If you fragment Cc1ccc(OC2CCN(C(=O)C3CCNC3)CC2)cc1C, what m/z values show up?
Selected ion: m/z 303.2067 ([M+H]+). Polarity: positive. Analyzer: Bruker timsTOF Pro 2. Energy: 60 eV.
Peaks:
m/z | Height (%) | annotation
----- | ----- | -----
68.050 | 29 | C4H6N+
69.034 | 39 | C4H5O+
70.065 | 100 | C4H8N+
82.065 | 38 | C5H8N+
84.081 | 56 | C5H10N+
97.089 | 50 | C6H11N+
98.060 | 59 | C5H8NO+
99.068 | 18 | C5H9NO+
110.060 | 17 | C6H8NO+
111.068 | 15 | C6H9NO+
138.091 | 61 | C8H12NO+
152.107 | 88 | C9H14NO+
